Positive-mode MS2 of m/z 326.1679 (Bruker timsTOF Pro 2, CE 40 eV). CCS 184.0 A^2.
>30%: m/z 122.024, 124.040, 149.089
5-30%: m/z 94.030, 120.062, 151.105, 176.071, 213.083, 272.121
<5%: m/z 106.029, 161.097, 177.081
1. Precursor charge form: [M+H]+
2. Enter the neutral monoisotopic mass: 325.1602
3. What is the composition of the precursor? C16H22F2N3O2+
4. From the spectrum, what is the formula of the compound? C16H21F2N3O2
5. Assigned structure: O=C(c1ccc(OCC2CC2)nc1)N1CCN(CC(F)F)CC1
